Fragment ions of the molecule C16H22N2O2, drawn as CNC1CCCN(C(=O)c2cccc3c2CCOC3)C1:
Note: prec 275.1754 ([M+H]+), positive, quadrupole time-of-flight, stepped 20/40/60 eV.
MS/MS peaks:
ProductMz: 77.0400 103.0554 105.0710 131.0504 133.0658 161.0608 244.1343 275.1760
I: 99 465 100 59 55 1000 261 378
Collision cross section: 168.0
